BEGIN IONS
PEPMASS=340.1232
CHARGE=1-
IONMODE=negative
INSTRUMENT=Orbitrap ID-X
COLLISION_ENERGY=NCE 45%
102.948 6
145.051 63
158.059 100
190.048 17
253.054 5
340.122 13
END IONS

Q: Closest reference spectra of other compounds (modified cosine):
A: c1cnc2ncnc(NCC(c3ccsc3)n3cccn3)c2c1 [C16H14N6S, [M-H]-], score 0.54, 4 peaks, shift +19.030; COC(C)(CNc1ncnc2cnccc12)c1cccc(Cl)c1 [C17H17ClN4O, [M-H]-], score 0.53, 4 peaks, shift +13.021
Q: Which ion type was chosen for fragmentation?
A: [M-H]-
Q: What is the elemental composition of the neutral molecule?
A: C17H19N5OS
Q: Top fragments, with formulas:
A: 253.054 C13H9N4S-, 158.059 C8H6N4-, 145.051 C7H5N4-
Q: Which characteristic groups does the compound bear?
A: tertiary amine; pyridine; morpholine; thiophene; pyrimidine
Q: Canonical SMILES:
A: c1cnc2ncnc(NCC(c3ccsc3)N3CCOCC3)c2c1
